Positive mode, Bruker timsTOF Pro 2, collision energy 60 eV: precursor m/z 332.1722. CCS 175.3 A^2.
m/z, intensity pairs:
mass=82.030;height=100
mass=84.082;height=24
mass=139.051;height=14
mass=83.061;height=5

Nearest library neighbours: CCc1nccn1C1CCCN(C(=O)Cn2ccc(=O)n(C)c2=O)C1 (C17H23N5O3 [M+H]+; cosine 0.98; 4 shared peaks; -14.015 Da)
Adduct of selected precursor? [M+H]+
Formulas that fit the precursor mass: C9H27ClN7O2P (-0.9 ppm), C16H21N5O3 (+1.5 ppm), C11H27FN3O5P (-7.0 ppm); 35 CHNOPSFCl formulas within 10 ppm
Composition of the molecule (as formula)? C16H21N5O3
Structural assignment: C1CCC(n2ccnc2C)CN1C(=O)Cn1ccc(=O)n(C)c1=O
